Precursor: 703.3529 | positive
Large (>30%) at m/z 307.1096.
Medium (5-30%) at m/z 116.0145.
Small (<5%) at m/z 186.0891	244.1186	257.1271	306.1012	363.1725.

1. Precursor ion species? [2M+Na]+
2. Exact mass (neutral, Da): 340.1821
3. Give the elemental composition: C17H28N2O3S
4. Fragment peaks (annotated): 116.0145 C2H7NNaOS+
5. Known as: 1-[1-(3-ethoxyphenyl)ethyl]-3-[2-(2-methylpropane-2-sulfinyl)ethyl]urea
6. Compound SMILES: C(C)(C)(C)S(=O)CCNC(=O)NC(C)c1cccc(OCC)c1
7. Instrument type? Bruker timsTOF Pro 2
8. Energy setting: 60 eV
9. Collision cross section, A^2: 263.8
